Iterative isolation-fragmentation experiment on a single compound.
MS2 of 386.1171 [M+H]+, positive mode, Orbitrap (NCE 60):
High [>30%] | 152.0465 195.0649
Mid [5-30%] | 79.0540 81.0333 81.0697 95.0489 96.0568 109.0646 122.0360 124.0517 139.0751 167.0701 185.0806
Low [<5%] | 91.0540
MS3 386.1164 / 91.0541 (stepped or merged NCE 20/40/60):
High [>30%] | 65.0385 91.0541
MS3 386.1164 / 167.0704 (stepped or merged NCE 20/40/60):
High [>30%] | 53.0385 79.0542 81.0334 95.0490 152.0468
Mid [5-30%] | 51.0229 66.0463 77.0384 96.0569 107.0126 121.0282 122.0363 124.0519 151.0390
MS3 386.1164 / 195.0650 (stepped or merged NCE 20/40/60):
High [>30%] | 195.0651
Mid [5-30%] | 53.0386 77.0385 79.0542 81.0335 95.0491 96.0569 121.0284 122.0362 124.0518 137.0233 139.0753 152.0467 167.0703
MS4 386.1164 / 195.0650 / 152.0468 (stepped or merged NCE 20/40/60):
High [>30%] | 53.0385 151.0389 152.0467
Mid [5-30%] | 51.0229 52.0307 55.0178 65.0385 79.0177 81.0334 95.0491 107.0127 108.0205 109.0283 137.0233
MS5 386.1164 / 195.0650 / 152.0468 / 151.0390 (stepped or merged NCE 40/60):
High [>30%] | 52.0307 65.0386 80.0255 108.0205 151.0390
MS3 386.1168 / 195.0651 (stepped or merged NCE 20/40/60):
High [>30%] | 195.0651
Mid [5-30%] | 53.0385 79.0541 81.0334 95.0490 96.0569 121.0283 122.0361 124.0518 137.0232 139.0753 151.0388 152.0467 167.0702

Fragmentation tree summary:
C19H20N3O4S+, minus C12H13N3O4S gives C7H7+
C19H20N3O4S+, minus C10H9N3OS gives C9H11O3+
C19H20N3O4S+, minus C9H9N3S gives C10H11O4+, minus C2H3O gives C8H8O3+, minus H gives C8H7O3+
What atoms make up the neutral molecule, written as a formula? C19H19N3O4S
Please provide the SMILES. COc1cc(C(=O)Nc2nnc(Cc3ccccc3)s2)cc(OC)c1OC
Title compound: N-(5-benzyl-1,3,4-thiadiazol-2-yl)-3,4,5-trimethoxybenzamide
